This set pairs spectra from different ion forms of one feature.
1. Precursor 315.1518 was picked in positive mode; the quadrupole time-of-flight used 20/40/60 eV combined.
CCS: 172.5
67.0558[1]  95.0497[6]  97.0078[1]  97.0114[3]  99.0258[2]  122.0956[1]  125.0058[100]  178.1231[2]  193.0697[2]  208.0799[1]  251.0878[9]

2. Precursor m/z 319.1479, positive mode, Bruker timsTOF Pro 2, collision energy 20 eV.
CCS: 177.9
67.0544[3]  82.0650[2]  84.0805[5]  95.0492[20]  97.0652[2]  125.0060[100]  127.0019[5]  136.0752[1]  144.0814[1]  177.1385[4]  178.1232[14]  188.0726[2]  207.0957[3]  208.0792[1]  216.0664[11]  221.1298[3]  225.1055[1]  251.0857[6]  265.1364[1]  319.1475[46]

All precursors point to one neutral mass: 350.1657 from 315.1518 as [M+H-2H2O]+; 350.1668 from 319.1479 as [M+H-CH3OH]+.
Formula: C18H26N2O3S
Fragments: from the [M+H-2H2O]+ precursor, 125.0058 C6H5OS+; 95.0497 C6H7O+
Smiles: COC(C)(C(=O)N1CCC(NC(=O)c2ccc(C)s2)CC1)C1CC1
